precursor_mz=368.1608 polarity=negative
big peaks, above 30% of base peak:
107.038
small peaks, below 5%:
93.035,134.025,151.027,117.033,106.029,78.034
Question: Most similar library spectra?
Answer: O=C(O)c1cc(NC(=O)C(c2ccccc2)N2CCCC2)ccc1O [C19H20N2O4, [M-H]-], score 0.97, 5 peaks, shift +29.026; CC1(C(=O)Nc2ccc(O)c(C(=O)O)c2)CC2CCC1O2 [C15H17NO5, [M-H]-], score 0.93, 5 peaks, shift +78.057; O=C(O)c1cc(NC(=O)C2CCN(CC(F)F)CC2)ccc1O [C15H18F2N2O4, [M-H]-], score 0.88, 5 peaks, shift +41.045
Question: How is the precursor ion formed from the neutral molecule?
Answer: [M-H]-
Question: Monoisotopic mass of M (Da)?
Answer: 369.1689
Question: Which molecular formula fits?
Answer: C20H23N3O4
Question: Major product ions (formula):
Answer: 134.025 C7H4NO2-; 107.038 C6H5NO-; 93.035 C6H5O-
Question: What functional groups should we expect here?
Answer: carboxylic acid, amide, phenol, tertiary amine, benzene ring, piperazine
Question: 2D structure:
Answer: CN1CCN(C(C(=O)Nc2ccc(O)c(C(=O)O)c2)c2ccccc2)CC1
Question: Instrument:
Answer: Bruker timsTOF Pro 2
Question: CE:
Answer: 60 eV
Question: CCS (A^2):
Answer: 192.2
